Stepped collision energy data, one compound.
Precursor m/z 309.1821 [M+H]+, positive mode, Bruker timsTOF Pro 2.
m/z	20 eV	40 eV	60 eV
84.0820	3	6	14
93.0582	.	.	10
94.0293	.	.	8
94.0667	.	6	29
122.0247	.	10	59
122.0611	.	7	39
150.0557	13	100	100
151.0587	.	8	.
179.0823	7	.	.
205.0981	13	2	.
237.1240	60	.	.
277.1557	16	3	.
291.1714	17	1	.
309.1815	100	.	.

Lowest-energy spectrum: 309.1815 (C16H25N2O4+) on top. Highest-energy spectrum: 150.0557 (C8H8NO2+) on top.
- Determine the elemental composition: C16H24N2O4
- Structure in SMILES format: COCC1CN(C(=O)c2coc(C3CCC3)n2)CC(C)(C)O1
